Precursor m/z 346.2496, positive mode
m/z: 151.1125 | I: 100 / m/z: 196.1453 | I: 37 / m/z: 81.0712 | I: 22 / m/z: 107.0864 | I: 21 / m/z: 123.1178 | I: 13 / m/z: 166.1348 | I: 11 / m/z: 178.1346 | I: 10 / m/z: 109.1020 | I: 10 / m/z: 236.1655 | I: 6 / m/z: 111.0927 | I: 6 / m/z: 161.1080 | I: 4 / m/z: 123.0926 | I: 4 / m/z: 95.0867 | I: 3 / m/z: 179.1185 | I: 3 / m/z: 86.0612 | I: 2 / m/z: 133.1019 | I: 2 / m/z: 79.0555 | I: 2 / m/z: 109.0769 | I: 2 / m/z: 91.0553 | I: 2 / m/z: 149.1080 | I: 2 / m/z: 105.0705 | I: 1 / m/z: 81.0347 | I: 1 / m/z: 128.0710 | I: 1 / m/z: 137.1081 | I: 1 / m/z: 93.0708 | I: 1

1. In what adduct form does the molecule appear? [M+H]+
2. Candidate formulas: C20H31N3O2 (+2.0 ppm), C10H29F2N9O2 (+3.2 ppm), C15H32ClN7 (+4.5 ppm); 15 CHNOPSFCl formulas within 10 ppm
3. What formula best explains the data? C20H31N3O2
4. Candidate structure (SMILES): CC1(C)CCC(=CC(=O)NC2CCOC2c2c(C)nn(C)c2C)CC1
5. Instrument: Bruker timsTOF Pro 2
6. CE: 40 eV
7. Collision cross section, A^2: 193.0
